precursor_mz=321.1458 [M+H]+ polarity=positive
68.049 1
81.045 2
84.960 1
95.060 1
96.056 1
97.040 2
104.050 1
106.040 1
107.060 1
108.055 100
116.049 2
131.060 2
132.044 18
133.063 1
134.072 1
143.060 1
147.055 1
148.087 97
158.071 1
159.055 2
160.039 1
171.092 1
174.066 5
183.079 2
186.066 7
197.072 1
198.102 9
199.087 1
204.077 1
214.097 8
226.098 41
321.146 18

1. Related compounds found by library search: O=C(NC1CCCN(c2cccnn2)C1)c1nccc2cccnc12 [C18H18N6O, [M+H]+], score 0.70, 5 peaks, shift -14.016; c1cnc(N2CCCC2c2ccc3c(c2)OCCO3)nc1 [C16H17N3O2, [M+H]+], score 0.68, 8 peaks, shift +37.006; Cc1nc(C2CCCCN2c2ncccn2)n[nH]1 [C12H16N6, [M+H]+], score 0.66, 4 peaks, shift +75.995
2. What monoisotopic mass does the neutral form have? 320.1386
3. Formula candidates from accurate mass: C17H16N6O (-0.1 ppm), C9H20N8O3S (+1.9 ppm), C14H25FN2OS2 (-2.2 ppm), C16H26ClFOS (+2.6 ppm), C14H22F2N2O2S (+4.7 ppm); 24 CHNOPSFCl formulas within 5 ppm
4. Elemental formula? C17H16N6O
5. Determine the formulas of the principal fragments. 226.098 C13H12N3O+, 214.097 C12H12N3O+, 198.102 C12H12N3+, 186.066 C10H8N3O+, 174.066 C9H8N3O+, 148.087 C8H10N3+, 132.044 C8H6NO+, 108.055 C5H6N3+
6. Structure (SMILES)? O=c1ccc(-c2ccncc2)nn1CC1CN(c2ncccn2)C1
7. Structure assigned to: 6-(pyridin-4-yl)-2-{[1-(pyrimidin-2-yl)azetidin-3-yl]methyl}-2,3-dihydropyridazin-3-one
8. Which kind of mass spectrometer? Orbitrap ID-X
9. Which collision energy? NCE 45%
